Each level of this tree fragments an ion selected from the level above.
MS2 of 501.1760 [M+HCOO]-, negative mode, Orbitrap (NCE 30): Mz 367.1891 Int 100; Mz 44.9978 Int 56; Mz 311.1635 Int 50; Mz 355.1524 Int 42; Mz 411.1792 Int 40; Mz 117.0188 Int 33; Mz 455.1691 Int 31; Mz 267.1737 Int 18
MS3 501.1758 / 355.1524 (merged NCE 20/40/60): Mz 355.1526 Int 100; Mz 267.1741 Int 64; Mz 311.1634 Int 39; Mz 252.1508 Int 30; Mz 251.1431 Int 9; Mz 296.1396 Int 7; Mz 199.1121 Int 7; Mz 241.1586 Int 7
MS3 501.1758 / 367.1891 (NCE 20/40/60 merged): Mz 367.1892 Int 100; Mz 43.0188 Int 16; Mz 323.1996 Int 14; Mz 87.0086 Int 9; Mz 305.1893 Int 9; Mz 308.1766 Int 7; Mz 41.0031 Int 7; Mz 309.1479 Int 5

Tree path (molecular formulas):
C26H29O10-, minus C5H6O5 gives C21H23O5-
C26H29O10-, minus C3H2O6 gives C23H27O4-
1. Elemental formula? C25H28O8
2. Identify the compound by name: Dehydroaustinol
3. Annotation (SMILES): C=C1C2(C=CC(=O)OC2(C)C)CCC2(C)C13OC14C(=O)OC(C)(C(=C)C12C(=O)OC4C)C3O
4. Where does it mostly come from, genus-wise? Penicillium
